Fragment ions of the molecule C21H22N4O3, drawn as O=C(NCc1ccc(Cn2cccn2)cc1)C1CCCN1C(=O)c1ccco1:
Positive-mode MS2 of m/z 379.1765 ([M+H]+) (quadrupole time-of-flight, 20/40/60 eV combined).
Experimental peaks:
95.0133 716 <C5H3O2+>; 164.0708 999 <C9H10NO2+>; 171.0919 38 <C11H11N2+>; 192.0660 448 <C10H10NO3+>; 311.1396 48 <C18H19N2O3+>; 379.1762 52 <C21H23N4O3+>
CCS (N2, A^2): 179.8
